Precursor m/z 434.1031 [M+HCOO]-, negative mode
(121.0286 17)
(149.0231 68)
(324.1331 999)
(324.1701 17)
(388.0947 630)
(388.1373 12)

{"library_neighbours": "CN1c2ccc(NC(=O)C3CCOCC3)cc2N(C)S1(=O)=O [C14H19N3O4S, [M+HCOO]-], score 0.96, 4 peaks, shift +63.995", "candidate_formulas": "C26H15NO3 (-0.8 ppm), C18H19N3O5S (+0.9 ppm), C14H22ClF2NO7 (-1.0 ppm), C20H16N5O2P (+1.9 ppm), C19H20FN3OS2 (+4.4 ppm); 72 CHNOPSFCl formulas within 5 ppm", "formula": "C18H19N3O5S", "smiles": "CC1Oc2ccccc2OC1C(=O)Nc1ccc2c(c1)N(C)S(=O)(=O)N2C", "instrument": "Orbitrap ID-X", "collision_energy": "15% (normalized)"}
